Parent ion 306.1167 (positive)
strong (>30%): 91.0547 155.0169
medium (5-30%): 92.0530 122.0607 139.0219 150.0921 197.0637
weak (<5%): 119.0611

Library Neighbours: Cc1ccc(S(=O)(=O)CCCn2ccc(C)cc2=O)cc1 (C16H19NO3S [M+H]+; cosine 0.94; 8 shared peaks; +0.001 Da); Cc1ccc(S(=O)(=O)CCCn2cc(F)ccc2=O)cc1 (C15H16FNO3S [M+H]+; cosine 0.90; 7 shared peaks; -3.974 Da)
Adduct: [M+H]+
Formula: C16H19NO3S
Smiles: Cc1ccc(S(=O)(=O)CCCn2cccc(C)c2=O)cc1
Instrument: Bruker timsTOF Pro 2
Collision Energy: 40 eV
Ccs: 168.1
